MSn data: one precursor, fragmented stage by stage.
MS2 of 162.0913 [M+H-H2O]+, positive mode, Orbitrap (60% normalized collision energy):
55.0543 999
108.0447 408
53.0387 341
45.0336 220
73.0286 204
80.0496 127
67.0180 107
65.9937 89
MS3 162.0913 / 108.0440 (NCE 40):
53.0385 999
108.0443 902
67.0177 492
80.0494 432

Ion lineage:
C10H12NO+, minus C4H6 gives C6H6NO+
Formula: C10H13NO2
Smiles: Cc1c(C(=O)O)ccn1CC1CC1
